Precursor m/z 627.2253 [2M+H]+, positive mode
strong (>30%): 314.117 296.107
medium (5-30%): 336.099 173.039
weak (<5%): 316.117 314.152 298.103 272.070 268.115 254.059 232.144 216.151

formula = C13H19N3O4S
precursor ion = C26H39N6O8S2+
fragments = 314.117 C13H20N3O4S+
smiles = CC(C)n1cc(S(=O)(=O)N2C3CCC2C(C(=O)O)C3)cn1
instrument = Bruker timsTOF Pro 2
collision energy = 40 eV
ccs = 240.3
